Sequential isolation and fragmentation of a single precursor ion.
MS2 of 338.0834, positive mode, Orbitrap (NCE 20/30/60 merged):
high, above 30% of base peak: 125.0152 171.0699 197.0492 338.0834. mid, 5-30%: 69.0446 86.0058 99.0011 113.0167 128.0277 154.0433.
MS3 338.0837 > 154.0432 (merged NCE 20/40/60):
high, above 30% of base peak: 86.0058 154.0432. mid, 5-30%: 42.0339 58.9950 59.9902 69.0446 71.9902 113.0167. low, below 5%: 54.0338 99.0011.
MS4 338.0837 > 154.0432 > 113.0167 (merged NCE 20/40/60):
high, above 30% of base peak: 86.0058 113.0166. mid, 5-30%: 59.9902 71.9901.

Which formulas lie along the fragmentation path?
C14H17ClN5OS+ -(C8H9ClN2O)-> C6H8N3S+ -(C2H3N)-> C4H5N2S+
Precursor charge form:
[M+H]+
State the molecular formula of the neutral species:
C14H16ClN5OS
2D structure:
c1(Cl)ccc(CNC(=O)NC2CN(c3nnc(C)s3)C2)cc1
Name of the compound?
1-[(4-Chlorophenyl)methyl]-3-[1-(5-methyl-1,3,4-thiadiazol-2-yl)azetidin-3-yl]urea
